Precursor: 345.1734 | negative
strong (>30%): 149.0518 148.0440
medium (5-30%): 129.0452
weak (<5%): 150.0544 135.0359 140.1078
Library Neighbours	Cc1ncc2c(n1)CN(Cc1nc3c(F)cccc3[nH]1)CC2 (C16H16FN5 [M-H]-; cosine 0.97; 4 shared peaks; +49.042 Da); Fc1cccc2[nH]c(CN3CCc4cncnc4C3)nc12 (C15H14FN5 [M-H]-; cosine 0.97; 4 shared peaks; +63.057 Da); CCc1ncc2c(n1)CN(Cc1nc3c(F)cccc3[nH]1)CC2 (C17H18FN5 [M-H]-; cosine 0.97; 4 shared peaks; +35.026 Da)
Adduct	[M-H]-
Formula	C18H23FN4O2
Smiles	CC(C)(C)C(=O)NCCCC(=O)Nc1cc(F)ccc1-n1cccn1
Instrument	Bruker timsTOF Pro 2
Collision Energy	60 eV
Ccs	183.9
